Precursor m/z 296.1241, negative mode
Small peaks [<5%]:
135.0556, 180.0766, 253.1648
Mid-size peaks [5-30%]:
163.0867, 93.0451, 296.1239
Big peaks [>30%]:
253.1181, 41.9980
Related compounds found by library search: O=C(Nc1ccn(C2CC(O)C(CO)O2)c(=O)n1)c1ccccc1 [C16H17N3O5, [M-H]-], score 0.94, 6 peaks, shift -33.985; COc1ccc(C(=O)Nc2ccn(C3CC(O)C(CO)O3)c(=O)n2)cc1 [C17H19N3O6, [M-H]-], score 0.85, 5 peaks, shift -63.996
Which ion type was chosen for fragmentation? [M-H]-
Formula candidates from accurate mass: C14H20FN3OS (+0.9 ppm), C11H21F2N3O2S (-3.0 ppm), C13H19N3O5 (-3.7 ppm), C9H15F4N7 (-3.8 ppm); 11 CHNOPSFCl formulas within 5 ppm
Identify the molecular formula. C13H19N3O5
Q: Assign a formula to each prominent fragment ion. 253.1181 C12H17N2O4-, 93.0451 C5H5N2-, 41.9980 CNO-
Determine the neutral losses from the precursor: CHNO (isocyanic acid) to 253.1181
Are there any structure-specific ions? 41.9980 = cyanate
Connectivity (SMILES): CC(C)C(=O)Nc1ccn(C2CC(O)C(CO)O2)c(=O)n1
Instrument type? Orbitrap ID-X
CE: 30% (normalized)
